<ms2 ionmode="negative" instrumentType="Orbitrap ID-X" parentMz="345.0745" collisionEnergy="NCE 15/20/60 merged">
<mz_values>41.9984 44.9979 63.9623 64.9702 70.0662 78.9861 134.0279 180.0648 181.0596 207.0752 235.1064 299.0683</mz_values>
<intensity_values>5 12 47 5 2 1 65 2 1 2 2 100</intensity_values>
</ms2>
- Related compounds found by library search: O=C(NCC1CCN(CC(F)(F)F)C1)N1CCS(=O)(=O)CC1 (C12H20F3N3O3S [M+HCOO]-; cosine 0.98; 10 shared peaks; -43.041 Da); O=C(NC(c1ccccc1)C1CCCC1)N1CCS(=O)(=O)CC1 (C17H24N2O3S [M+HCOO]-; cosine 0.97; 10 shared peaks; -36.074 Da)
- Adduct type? [M+HCOO]-
- Candidate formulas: C9H14F2N2O7 (-2.0 ppm), C10H15F3N2O3S (+2.5 ppm), C15H18ClFOS (+4.0 ppm); 29 CHNOPSFCl formulas within 5 ppm
- What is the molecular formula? C10H15F3N2O3S
- What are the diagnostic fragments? 41.9984 = cyanate
- Please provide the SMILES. O=C(NCC1(C(F)(F)F)CC1)N1CCS(=O)(=O)CC1
